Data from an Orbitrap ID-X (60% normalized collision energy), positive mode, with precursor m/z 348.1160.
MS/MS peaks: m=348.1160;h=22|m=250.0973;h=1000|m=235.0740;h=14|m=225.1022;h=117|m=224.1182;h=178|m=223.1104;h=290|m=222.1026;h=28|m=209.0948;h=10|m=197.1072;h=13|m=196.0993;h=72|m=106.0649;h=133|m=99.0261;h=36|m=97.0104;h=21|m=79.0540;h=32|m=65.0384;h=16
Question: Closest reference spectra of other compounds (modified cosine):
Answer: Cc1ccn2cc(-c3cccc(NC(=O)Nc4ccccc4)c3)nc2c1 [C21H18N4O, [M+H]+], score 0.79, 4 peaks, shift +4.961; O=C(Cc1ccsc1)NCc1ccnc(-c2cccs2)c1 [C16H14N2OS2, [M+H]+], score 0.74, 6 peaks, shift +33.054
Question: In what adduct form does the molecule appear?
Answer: [M+H]+
Question: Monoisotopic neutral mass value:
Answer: 347.1092
Question: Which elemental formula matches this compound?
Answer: C20H17N3OS
Question: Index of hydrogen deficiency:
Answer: 14
Question: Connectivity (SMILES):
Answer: c1cc2nc(-c3ccc(NC(=O)Cc4cccs4)cc3)[nH]c2cc1C
